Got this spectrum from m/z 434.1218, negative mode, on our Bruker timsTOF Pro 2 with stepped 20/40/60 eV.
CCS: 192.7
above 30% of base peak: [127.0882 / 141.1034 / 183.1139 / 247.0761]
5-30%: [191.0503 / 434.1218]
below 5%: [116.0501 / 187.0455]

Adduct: [M-H]-
Candidate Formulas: C20H25N3O4S2 (+1.0 ppm), C15H18ClF4N9 (-4.4 ppm), C14H23Cl2F4N7 (-8.6 ppm); 209 CHNOPSFCl formulas within 10 ppm
Formula: C20H25N3O4S2
Fragments: 247.0761 C9H15N2O4S-, 183.1139 C9H15N2O2-, 127.0882 C6H11N2O-
Rdbe: 10
Smiles: n1c(CS(=O)(=O)C(C)C(=O)N2CCN(C(C)=O)CC2)csc1Cc1ccccc1
